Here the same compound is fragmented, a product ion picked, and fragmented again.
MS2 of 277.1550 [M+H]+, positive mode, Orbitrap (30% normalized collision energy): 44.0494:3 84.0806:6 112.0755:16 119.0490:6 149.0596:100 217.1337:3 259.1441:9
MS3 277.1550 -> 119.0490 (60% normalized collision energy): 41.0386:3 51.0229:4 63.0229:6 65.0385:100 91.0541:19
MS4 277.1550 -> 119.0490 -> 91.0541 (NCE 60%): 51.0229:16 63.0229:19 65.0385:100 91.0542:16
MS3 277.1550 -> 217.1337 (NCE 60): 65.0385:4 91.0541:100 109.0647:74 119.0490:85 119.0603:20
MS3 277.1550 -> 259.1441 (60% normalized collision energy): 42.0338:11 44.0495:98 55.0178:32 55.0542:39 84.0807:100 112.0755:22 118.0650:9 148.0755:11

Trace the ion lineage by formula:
C15H21N2O3+ -(C7H14N2O2)-> C8H7O+ -(CO)-> C7H7+
C15H21N2O3+ -(C2H4O2)-> C13H17N2O+
C15H21N2O3+ -(H2O)-> C15H19N2O2+
Question: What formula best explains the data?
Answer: C15H20N2O3
Question: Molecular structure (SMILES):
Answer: COCc1cccc(C(=O)NC2CCCN(C)C2=O)c1
